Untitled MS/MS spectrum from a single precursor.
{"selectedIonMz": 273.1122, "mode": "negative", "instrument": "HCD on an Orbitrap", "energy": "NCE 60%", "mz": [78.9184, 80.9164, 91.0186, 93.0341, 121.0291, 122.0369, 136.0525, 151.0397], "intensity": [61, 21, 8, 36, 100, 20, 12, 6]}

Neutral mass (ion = [M-H]-): 273.1122 + 1.0073 = 274.1195 Da.
Formula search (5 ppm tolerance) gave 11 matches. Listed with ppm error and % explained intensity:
C10H19N4O3P 0.0 ppm, 69%
C11H19ClN4O2 -0.6 ppm, 69%
C16H18O4 -3.8 ppm, 69%
Coverage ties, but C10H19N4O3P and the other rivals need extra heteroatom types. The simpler C16H18O4 is right (-3.8 ppm; RDBE 8).
Peak-by-peak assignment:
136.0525 C8H8O2-, loss of C8H9O2
122.0369 C7H6O2-, loss of C9H11O2
121.0291 C7H5O2-, loss of C9H12O2
93.0341 C6H5O-, loss of C10H12O3
91.0186 C6H3O-, loss of C10H14O3
Here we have Gigantol, C16H18O4, whose SMILES is COc1cc(O)cc(CCc2ccc(OC)c(O)c2)c1.
State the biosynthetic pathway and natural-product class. Shikimates and Phenylpropanoids > Stilbenoids > Monomeric stilbenes
Best-documented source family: Orchidaceae
